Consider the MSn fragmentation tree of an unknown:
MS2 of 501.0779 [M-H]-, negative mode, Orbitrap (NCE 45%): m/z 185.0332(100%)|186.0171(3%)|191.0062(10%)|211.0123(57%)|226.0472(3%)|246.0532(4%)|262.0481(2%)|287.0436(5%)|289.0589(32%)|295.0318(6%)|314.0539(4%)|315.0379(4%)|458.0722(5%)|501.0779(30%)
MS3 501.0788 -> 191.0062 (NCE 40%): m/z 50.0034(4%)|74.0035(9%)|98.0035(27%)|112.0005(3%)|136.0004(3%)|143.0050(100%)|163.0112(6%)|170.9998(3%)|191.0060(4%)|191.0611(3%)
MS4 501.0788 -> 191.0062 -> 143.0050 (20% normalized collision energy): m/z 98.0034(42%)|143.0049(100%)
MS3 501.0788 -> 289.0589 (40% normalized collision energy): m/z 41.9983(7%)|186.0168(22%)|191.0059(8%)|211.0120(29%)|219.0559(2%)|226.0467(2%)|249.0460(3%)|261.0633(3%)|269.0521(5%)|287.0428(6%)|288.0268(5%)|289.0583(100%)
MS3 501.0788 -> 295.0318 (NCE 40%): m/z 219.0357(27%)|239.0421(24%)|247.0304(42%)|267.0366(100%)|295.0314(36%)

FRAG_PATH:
C24H11F6N4O2- -(C15H10F4N2O)-> C9HF2N2O-
C24H11F6N4O2- -(C9H3F3N2O)-> C15H8F3N2O-
{"formula": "C24H12F6N4O2", "name": "DJ-V-159", "smiles": "N#Cc1ccc(NC(=O)c2cccc(C(=O)Nc3ccc(C#N)c(C(F)(F)F)c3)c2)cc1C(F)(F)F"}
